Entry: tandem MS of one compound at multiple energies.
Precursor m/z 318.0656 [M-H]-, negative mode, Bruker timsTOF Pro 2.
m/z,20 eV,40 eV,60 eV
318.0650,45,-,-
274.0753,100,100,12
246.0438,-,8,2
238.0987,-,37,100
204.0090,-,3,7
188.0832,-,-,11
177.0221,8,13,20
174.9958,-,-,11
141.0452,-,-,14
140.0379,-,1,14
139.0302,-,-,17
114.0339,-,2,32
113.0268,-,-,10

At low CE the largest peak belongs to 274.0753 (C14H13ClN3O-); by high CE, 238.0987 (C14H12N3O-) is largest.
- What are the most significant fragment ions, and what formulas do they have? 274.0753 C14H13ClN3O-; 238.0987 C14H12N3O-; 177.0221 C9H6ClN2-; 141.0452 C9H5N2-; 140.0379 C9H4N2-; 139.0302 C9H3N2-
- Formula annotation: C15H14ClN3O3
- Assigned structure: O=C(O)C1CCCN1C(=O)c1cc(-c2ccccc2Cl)[nH]n1
